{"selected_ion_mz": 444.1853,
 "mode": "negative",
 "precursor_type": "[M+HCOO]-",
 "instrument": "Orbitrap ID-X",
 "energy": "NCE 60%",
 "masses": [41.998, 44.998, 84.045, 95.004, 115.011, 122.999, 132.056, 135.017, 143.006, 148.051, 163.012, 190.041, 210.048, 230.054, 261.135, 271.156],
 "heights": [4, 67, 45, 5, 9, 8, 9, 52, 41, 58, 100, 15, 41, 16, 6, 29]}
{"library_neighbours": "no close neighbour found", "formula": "C18H24F3N5O2", "diagnostic_ions": "41.998 = cyanate", "rdbe": "8", "smiles": "O=C(Nc1cn(CC(F)(F)F)nc1C1CC1)N1CCC(N2CCCC2=O)CC1"}
